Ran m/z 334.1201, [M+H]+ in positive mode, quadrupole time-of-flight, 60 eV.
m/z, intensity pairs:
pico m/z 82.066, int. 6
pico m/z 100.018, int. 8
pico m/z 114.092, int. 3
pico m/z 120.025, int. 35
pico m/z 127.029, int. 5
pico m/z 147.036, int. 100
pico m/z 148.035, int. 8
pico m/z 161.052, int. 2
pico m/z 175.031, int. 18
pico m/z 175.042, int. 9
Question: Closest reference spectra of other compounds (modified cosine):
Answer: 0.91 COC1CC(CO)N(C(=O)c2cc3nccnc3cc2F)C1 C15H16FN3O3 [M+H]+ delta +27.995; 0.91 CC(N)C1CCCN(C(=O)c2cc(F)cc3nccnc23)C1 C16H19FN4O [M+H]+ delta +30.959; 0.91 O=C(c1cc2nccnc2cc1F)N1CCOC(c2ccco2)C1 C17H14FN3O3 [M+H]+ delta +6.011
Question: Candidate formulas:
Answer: C16H16FN3O4 (+1.0 ppm), C15H19F3NO2P (+6.8 ppm), C11H14F3N7O2 (-9.9 ppm); 68 CHNOPSFCl formulas within 10 ppm
Question: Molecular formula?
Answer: C16H16FN3O4
Question: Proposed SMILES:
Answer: COCC1(C(=O)O)CCCN1C(=O)c1cc(F)cc2nccnc12
